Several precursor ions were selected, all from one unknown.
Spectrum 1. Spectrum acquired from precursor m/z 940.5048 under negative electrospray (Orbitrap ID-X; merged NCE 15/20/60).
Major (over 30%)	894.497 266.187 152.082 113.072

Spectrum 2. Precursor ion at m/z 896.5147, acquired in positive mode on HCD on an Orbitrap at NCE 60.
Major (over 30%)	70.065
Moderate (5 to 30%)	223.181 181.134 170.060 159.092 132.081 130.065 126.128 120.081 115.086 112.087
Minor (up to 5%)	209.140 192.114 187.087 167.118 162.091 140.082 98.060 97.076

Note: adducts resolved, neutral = 895.5066 from 940.5048 as [M+HCOO]-; 895.5074 from 896.5147 as [M+H]+.
Molecular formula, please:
C47H65N11O7
Q: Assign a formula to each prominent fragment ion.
from the [M+H]+ precursor, 170.060 C11H8NO+; 159.092 C10H11N2+; 132.081 C9H10N+; 120.081 C8H10N+; 70.065 C4H8N+
Structure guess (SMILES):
CC(=O)NC(Cc1ccccc1)C(=O)NC1CCCNC(=O)C(CCCN=C(N)N)NC(=O)C(Cc2c[nH]c3ccccc23)NC(=O)C(CC2CCCCC2)NC(=O)C2CCCN2C1=O
Compound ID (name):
PMX-53
